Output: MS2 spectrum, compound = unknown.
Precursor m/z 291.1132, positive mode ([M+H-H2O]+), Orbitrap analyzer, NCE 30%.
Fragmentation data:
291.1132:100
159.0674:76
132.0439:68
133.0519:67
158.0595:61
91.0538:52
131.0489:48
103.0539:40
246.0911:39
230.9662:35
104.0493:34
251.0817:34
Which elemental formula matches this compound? C18H16N2O3. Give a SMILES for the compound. C#CCOc1ccccc1C=NNC(=O)C(O)c1ccccc1.
